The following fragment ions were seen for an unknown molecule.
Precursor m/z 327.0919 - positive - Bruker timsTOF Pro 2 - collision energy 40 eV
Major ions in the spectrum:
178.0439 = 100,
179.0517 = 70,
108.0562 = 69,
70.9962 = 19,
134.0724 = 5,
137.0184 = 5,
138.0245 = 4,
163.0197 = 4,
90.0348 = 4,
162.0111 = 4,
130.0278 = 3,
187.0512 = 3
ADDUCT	[M+H]+
FORMULA	C16H14N4O2S
SMILES	COc1cc(C#N)ccc1OCc1csc(-c2cnn(C)c2)n1
